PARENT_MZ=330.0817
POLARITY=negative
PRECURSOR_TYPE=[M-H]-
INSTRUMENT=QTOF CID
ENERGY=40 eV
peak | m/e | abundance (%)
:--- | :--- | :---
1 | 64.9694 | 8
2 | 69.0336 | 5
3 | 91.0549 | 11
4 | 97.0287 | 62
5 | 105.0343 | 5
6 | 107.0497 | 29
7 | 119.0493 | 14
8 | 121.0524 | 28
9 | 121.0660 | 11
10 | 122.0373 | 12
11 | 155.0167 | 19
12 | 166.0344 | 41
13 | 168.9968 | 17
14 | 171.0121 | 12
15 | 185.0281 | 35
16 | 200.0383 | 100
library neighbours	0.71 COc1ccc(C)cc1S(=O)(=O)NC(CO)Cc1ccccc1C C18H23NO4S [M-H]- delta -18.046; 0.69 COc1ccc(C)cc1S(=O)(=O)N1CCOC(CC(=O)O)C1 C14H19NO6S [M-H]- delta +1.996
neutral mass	331.0890
candidate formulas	C14H18FNO5S (0.0 ppm), C15H19F2NOS2 (+4.1 ppm), C12H15F2N5O2S (-7.5 ppm); 64 CHNOPSFCl formulas within 10 ppm
formula	C14H18FNO5S
precursor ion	C14H17FNO5S-
fragments	200.0383 C8H10NO3S-; 185.0281 C8H9O3S-; 168.9968 C7H5O3S-; 166.0344 C5H9FNO2S-; 155.0167 C7H7O2S-; 119.0493 C8H7O-; 107.0497 C7H7O-; 97.0287 C5H5O2-
smiles	C1CC(C(F)C(=O)O)CN1S(=O)(=O)c1cc(C)ccc1OC
